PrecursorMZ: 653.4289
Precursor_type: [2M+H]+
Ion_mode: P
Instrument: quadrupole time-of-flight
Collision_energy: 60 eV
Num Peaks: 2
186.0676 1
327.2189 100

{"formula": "C19H26N4O", "smiles": "CC1(C)CN(C(=O)Cc2ccc(-n3cnnc3)cc2)CC(C)(C)C1"}
